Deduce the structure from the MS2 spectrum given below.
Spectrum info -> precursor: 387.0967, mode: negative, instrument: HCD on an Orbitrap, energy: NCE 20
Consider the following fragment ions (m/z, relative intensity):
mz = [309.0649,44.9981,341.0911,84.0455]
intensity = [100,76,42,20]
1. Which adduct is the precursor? [M+HCOO]-
2. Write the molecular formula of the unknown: C15H19ClN2O5
3. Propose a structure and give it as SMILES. COC(=O)CCCNC(=O)c1cnc(OC2CCOC2)c(Cl)c1
